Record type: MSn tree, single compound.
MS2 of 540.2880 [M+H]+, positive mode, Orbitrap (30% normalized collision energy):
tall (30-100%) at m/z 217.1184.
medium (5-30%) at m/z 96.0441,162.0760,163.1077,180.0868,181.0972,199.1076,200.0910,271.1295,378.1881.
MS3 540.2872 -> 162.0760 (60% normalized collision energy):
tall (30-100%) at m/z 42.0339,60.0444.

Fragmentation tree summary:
C21H42N5O11+ -(C15H30N4O7)-> C6H12NO4+
Which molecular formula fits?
C21H41N5O11
Predicted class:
Organic oxygen compounds > Organooxygen compounds > Carbohydrates and carbohydrate conjugates
What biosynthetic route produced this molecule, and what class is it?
Carbohydrates / Polyols / Amino cyclitols
Please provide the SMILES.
O1C(OC2C(N)CC(N)C(O)C2O)C(N)CC2OC(OC3OC(CO)C(N)C(O)C3O)C(NC)C(O)C12
Identified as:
apramycin
